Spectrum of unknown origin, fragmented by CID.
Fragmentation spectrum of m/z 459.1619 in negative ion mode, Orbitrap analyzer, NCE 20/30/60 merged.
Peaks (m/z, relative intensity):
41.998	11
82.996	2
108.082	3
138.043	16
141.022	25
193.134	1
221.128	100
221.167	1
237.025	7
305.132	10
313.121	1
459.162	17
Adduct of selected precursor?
[M-H]-
What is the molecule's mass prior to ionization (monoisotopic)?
460.1700
Molecular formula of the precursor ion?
C23H28ClN4O2S-
Assigned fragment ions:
141.022 C6H6ClN2-, 41.998 CNO-
What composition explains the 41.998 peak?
CNO-
Loss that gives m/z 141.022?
C17H22N2O2S
Which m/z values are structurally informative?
41.998 = cyanate
Elemental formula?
C23H29ClN4O2S
From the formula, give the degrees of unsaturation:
11
Contained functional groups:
amide, pyridine, thiophene, aryl chloride
Please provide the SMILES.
Cc1ncc(Cl)cc1NCc1ccc(C(=O)NC(CC2CCCC2)C(=O)NC2CC2)s1
